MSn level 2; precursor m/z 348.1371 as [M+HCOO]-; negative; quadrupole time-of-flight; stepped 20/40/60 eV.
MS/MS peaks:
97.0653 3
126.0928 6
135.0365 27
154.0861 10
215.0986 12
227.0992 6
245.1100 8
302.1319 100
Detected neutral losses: CH2O2 (formic acid from the adduct) to 302.1319
Chemical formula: C16H18FN3O2
Structure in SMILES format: CNC(=O)C12CCOCC1CN(c1cccc(F)c1C#N)C2
Which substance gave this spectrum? (3aR,7aR)-2-(2-cyano-3-fluorophenyl)-N-methyl-octahydropyrano[3,4-c]pyrrole-7a-carboxamide
